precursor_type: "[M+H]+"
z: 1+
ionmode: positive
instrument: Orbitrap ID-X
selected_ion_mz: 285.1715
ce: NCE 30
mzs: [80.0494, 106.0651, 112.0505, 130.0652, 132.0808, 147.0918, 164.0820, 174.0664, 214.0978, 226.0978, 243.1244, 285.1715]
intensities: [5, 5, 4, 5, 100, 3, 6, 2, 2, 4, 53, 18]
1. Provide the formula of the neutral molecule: C16H20N4O
2. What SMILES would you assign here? c1(OC(C)C)nccnc1N1CCCC1c1cccnc1
